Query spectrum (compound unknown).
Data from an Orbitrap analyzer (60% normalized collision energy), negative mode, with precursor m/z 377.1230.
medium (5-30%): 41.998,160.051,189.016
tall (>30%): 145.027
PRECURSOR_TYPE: [M-H]-. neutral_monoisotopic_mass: 378.1304. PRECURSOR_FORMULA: C18H16F3N4O2-. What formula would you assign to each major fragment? 160.051 C8H6N3O-, 145.027 C7H4F3-, 41.998 CNO-. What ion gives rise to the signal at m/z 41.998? CNO-. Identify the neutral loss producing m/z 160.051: C10H10F3NO. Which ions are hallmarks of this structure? 41.998 = cyanate. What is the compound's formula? C18H17F3N4O2. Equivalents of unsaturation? 11. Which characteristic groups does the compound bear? amide; urea; benzene ring; pyridine; trifluoromethyl. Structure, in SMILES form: CCN1CCN(c2ccc(NC(=O)c3ccc(C(F)(F)F)cc3)cn2)C1=O.
